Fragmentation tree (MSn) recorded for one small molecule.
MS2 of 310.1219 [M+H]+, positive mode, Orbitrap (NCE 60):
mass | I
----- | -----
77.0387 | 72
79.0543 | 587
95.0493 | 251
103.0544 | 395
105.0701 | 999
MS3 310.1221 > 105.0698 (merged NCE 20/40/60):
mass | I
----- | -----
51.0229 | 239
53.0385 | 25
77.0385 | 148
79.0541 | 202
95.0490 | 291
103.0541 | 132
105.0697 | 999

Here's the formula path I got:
C14H20N3O3S+ -(C6H11N3O3S)-> C8H9+
Write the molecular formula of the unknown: C14H19N3O3S. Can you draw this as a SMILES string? CCc1ccccc1S(=O)(=O)Nc1nnc(C(C)(C)C)o1.
